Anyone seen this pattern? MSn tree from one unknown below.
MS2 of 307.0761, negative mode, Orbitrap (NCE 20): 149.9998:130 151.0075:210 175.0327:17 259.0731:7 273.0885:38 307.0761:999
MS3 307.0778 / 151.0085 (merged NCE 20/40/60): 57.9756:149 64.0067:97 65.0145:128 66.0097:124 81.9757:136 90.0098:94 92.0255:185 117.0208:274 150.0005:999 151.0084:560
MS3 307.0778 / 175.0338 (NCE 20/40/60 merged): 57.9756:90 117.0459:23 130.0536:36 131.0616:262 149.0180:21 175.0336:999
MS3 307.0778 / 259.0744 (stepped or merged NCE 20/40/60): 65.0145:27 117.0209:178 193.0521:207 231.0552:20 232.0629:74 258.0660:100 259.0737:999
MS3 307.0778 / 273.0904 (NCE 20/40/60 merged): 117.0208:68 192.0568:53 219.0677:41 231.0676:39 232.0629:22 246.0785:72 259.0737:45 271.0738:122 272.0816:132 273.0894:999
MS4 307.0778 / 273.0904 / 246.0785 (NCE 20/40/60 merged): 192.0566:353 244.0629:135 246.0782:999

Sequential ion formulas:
C15H11N6S-, minus C10H8N2 gives C5H3N4S-
C15H11N6S-, minus C6H4N4 gives C9H7N2S-
C15H11N6S-, minus CH4S gives C14H7N6-
C15H11N6S-, minus H2S gives C15H9N6-, minus CHN gives C14H8N5-
1. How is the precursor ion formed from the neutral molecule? [M-H]-
2. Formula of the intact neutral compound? C15H12N6S
3. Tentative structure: Cc1nc2ccccc2nc1CSc1ncnc2nc[nH]c12
